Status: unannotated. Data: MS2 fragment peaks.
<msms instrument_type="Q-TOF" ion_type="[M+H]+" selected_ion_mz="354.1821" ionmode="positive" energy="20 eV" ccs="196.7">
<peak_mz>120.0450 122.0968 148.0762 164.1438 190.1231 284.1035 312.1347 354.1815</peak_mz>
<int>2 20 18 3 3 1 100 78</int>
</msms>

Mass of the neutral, [M+H]+ basis: 354.1821 - 1.0073 = 353.1748 Da
Searched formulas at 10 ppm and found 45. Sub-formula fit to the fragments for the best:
C13H23N9OS +0.6 ppm, 100%
C20H23N3O3 +2.5 ppm, 100%
C15H24ClN7O +4.9 ppm, 100%
C14H24N7O2P +5.4 ppm, 100%
C13H20FN9O2 +6.9 ppm, 100%
Result: C20H23N3O3 (+2.5 ppm, RDBE 11). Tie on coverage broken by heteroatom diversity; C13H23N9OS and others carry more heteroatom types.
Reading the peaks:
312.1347 C17H18N3O3+, loss of propene (C3H6)
190.1231 C12H16NO+, loss of C8H8N2O2
148.0762 C9H10NO+, loss of C11H14N2O2
122.0968 C8H12N+, loss of C12H12N2O3
Substructure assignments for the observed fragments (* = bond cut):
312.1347 *N(CC)c1ccc(C(=O)Nc2ccc3c(c2)oc(=O)n3C)cc1
190.1231 *C(=O)c1ccc(N(CC)C(C)C)cc1
148.0762 *C(=O)c1ccc(N(*)CC)cc1
122.0968 *c1ccc(N(*)CC)cc1
This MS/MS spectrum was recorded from CCN(c1ccc(C(=O)Nc2ccc3c(c2)oc(=O)n3C)cc1)C(C)C, which has the formula C20H23N3O3.
